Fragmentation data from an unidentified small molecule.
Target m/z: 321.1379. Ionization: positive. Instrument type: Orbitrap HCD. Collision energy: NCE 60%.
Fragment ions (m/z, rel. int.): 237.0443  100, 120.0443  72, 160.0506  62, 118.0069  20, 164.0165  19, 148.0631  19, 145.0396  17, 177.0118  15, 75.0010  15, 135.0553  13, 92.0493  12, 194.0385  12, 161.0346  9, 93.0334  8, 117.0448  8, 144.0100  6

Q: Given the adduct [M+H]+, what is the neutral mass? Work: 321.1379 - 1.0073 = 320.1306 Da.
23 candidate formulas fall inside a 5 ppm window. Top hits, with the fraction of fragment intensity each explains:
C15H20N4O2S -0.2 ppm, 100%
C7H22ClFN8OS -1.1 ppm, 57%
C12H21FN4O3S -3.8 ppm, 41%
Selected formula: C15H20N4O2S (error -0.2 ppm, RDBE 8).
The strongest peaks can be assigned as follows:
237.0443 C9H9N4O2S+, loss of C6H12
144.0100 C3H4N4OS+, loss of C12H17O
93.0334 C6H5O+, loss of C9H16N4OS
92.0493 C6H6N+, loss of C9H15N3O2S
Structural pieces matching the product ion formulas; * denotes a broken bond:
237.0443 *Oc1ccccc1Nc1nc(=O)[nH]nc1S*
144.0100 *Nc1nc(=O)[nH]nc1S*
93.0334 *Oc1ccccc1*
92.0493 *Nc1ccccc1*
Record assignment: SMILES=CCCSc1n[nH]c(=O)nc1Nc1ccccc1OC(C)C; formula=C15H20N4O2S
